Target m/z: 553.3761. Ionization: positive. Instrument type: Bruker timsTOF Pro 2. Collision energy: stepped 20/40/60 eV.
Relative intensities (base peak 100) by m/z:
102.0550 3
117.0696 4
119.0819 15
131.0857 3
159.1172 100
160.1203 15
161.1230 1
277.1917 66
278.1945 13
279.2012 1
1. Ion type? [2M+H]+
2. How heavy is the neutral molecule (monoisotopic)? 276.1838
3. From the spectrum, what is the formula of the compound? C16H24N2O2
4. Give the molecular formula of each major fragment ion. 277.1917 C16H25N2O2+; 159.1172 C12H15+; 119.0819 C4H11N2O2+; 117.0696 C9H9+; 102.0550 C4H8NO2+
5. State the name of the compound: 3-amino-2-methoxy-N-[1-(5,6,7,8-tetrahydronaphthalen-2-yl)ethyl]propanamide
6. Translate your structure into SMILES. COC(CN)C(=O)NC(C)c1ccc2c(c1)CCCC2
